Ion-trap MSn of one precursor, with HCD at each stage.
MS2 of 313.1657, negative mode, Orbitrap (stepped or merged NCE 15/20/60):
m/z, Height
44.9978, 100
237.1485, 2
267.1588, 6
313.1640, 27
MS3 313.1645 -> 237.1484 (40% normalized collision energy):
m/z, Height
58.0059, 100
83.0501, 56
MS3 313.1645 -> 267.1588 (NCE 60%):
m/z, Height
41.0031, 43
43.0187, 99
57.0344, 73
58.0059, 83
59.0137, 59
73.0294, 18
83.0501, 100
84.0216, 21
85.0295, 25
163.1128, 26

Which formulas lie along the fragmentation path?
C16H25O6- -(C2H4O3)-> C14H21O3-
C16H25O6- -(CH2O2)-> C15H23O4-
adduct: [M+HCOO]-
formula: C15H24O4
smiles: CC1(C)CC2C(C1)C1(C)CC13C(O)OCC3(O)C2O
